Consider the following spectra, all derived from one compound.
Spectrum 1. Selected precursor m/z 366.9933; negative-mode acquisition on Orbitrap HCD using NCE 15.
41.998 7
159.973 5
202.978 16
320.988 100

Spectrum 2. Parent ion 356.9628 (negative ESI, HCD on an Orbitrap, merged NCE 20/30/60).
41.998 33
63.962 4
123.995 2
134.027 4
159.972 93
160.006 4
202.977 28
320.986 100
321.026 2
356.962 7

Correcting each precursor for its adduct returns 321.9951 from 366.9933 as [M+HCOO]-; 321.9934 from 356.9628 as [M+Cl]-.
formula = C11H12Cl2N2O3S
fragments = from the [M+Cl]- precursor, 320.986 C11H11Cl2N2O3S-; 202.977 C7H5Cl2N2O-; 160.006 C5H6NO3S-; 159.972 C6H4Cl2N-; 41.998 CNO-
smiles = C1CS(=O)(=O)CC1NC(=O)Nc1ccc(Cl)c(Cl)c1
